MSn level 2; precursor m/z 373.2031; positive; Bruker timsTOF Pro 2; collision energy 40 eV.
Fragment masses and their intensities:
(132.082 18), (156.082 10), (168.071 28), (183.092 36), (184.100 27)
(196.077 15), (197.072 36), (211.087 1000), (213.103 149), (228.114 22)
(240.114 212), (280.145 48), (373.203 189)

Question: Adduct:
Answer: [M+H]+
Question: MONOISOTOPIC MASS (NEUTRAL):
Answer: 372.1950
Question: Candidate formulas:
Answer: C23H24N4O (+2.2 ppm), C19H29FO6 (+2.7 ppm), C22H28O5 (+5.8 ppm), C12H26F2N6O5 (+6.8 ppm), C14H27F3N4O4 (-7.0 ppm); 59 CHNOPSFCl formulas within 10 ppm
Question: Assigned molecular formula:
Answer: C23H24N4O
Question: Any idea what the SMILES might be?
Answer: CN(c1ccccc1)c1ccc(C(=O)N2CCC(Nc3ccccc3)C2)cn1
Question: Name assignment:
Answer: N-methyl-N-phenyl-5-[3-(phenylamino)pyrrolidine-1-carbonyl]pyridin-2-amine
